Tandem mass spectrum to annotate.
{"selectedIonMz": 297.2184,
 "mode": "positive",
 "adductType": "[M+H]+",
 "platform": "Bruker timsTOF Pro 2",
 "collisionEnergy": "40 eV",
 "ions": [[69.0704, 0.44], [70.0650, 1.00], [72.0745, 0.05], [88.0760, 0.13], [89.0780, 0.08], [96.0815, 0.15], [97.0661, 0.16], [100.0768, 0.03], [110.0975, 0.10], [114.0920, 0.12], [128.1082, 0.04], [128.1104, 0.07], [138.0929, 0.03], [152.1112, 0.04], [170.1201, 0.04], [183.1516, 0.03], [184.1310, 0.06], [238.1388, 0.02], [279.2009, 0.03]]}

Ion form [M+H]+; neutral M computed as 297.2184 - 1.0073 = 296.2111.
Entry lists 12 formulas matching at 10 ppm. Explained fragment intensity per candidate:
C16H28N2O3 +3.8 ppm, 87%
C14H25FN6 -4.6 ppm, 79%
C9H25FN8O2 +9.0 ppm, 72%
Assigning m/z 97.0661 as C6H9O+ works for C16H28N2O3; the same peak has no subformula in C14H25FN6.
C16H28N2O3 is favoured by the fragmentation data (+3.8 ppm; RDBE 4).
Product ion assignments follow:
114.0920 C6H12NO+, loss of C10H17NO2
110.0975 C7H12N+, loss of C9H17NO3
97.0661 C6H9O+, loss of C10H20N2O2
96.0815 C6H10N+, loss of C10H19NO3
88.0760 C4H10NO+, loss of C12H19NO2
70.0650 C4H8N+, loss of C12H21NO3
69.0704 C5H9+, loss of C11H20N2O3
Substructure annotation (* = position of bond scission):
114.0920 *NC(=O)C1(C)CCC1
88.0760 *CC(O)CN(*)C
Formula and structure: C16H28N2O3; CN(CC(O)CNC(=O)C1(C)CCC1)C(=O)C1(C)CCC1
